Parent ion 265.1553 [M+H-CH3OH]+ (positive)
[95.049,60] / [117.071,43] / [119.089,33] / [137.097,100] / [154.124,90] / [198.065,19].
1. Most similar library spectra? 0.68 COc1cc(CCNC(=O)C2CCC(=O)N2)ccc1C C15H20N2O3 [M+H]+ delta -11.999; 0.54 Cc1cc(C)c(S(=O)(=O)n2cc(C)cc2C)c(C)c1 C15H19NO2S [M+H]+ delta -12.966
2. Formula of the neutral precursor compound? C15H24N2O4
3. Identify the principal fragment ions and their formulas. 154.124 C9H16NO+, 137.097 C9H13O+, 117.071 C9H9+, 95.049 C6H7O+
4. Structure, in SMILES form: COC(=O)CCC1NC(=O)C(CC2CCCC2)CNC1=O
5. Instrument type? Bruker timsTOF Pro 2
6. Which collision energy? 20 eV
7. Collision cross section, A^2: 170.0
